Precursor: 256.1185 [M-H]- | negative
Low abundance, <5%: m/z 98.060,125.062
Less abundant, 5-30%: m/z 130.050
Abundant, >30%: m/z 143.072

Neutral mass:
257.1263
Formula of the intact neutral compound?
C12H19NO5
Which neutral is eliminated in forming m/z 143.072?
C5H7NO2
IHD?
4
Present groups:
carboxylic acid, amide, morpholine
Connectivity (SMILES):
O=C(O)C1COCCN1C(=O)CCC1CCCO1
MS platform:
Bruker timsTOF Pro 2
Energy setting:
40 eV
Collision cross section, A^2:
160.6
